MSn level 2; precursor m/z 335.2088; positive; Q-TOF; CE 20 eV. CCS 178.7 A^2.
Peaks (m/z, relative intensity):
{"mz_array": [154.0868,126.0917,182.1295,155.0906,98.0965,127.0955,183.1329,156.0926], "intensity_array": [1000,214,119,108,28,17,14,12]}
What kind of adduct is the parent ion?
[M+H]+
What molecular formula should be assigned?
C17H26N4O3
Q: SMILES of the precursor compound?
CCc1nc(C2CCCN(C(=O)CN3CCCCCC3=O)C2)no1
